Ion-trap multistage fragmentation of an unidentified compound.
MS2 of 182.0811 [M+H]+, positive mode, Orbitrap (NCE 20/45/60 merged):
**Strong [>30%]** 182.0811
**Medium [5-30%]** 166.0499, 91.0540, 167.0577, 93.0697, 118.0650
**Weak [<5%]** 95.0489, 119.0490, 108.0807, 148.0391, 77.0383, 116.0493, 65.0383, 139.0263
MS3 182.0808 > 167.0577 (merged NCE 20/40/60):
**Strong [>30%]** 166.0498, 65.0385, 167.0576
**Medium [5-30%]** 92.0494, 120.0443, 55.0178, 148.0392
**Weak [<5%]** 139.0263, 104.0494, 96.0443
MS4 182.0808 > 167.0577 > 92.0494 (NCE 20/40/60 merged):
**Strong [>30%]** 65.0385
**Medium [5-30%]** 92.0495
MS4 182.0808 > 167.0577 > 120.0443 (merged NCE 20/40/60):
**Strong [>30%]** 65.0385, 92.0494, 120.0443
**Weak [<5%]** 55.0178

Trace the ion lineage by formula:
C9H12NO3+ -(CH3)-> C8H9NO3+ -(C2H3O3)-> C6H6N+
C9H12NO3+ -(CH3)-> C8H9NO3+ -(CH3O2)-> C7H6NO+
Formula: C9H11NO3
Smiles: CC(C)c1cc(C(=O)O)cc(=O)[nH]1
